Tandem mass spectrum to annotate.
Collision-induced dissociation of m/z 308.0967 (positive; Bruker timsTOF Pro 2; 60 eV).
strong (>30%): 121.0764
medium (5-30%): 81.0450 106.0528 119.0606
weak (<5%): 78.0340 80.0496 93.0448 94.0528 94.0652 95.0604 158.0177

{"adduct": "[M+H]+", "formula": "C15H15ClFN3O", "smiles": "CN(C(=O)C1CCn2ccnc2C1)c1ccc(F)c(Cl)c1"}
